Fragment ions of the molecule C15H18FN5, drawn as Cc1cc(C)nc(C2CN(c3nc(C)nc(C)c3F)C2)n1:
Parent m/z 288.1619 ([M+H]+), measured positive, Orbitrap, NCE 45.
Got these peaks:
• (95.0602 : 5) C5H7N2+
• (113.0508 : 4) C5H6FN2+
• (135.0916 : 14) C8H11N2+
• (147.0917 : 14) C9H11N2+
• (154.0775 : 100) C7H9FN3+
